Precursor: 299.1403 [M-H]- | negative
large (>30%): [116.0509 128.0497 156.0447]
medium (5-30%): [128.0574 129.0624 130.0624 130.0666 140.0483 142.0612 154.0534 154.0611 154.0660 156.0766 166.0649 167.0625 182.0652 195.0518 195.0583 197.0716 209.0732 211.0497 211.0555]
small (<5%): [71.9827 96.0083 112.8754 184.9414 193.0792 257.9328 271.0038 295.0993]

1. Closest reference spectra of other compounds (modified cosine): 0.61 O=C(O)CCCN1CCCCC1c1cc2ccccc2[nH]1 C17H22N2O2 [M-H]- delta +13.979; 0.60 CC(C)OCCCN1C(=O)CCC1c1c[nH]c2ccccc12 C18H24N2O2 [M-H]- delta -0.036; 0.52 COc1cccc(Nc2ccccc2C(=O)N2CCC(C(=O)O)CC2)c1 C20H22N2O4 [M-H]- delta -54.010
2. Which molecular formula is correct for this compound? C17H20N2O3
3. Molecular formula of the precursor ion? C17H19N2O3-
4. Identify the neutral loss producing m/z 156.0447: C7H13NO2
5. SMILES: COC(=O)C(C)N(C(=O)Cc1c[nH]c2ccccc12)C1CC1
6. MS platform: Bruker timsTOF Pro 2
7. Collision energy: 60 eV
8. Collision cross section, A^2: 168.8
